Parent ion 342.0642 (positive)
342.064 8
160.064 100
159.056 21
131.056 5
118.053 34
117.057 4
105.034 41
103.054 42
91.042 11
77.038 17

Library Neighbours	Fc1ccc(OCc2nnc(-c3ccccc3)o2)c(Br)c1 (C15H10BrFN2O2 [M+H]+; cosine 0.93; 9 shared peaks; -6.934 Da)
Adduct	[M+H]+
Candidate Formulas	C17H12ClN3O3 (+0.6 ppm), C12H9F2N5O5 (-0.7 ppm), C17H12ClF4N (-7.4 ppm), C13H18Cl2FNO4 (-8.1 ppm), C14H16ClN3O3S (-9.3 ppm); 102 CHNOPSFCl formulas within 10 ppm
Formula	C17H12ClN3O3
Smiles	COc1cc(C#N)cc(Cl)c1OCc1nnc(-c2ccccc2)o1
Instrument	Bruker timsTOF Pro 2
Collision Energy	stepped 20/40/60 eV
Ccs	180.8
